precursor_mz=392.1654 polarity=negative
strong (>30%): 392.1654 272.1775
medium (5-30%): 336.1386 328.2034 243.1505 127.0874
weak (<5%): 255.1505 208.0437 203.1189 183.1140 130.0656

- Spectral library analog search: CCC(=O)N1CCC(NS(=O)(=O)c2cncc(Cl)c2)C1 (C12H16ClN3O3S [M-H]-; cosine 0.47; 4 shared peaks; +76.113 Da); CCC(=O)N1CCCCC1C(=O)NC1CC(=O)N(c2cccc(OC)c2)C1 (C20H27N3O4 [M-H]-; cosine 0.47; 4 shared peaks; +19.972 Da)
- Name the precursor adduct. [M-H]-
- Mass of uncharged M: 393.1722
- Possible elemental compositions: C19H27N3O4S (+1.1 ppm), C16H31ClF3NO2S (+2.7 ppm), C16H26ClF2N5O2 (-4.2 ppm), C18H30F2NO2PS (+6.1 ppm); 92 CHNOPSFCl formulas within 10 ppm
- What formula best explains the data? C19H27N3O4S
- What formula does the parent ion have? C19H26N3O4S-
- Groups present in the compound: amide, sulfonamide, benzene ring, piperidine
- Candidate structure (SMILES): CCC(=O)N1CCCC(C(=O)N2CCc3c(cccc3S(=O)(=O)NC)C2)C1
- MS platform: Bruker timsTOF Pro 2
- Collision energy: 20/40/60 eV combined
- CCS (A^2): 197.2
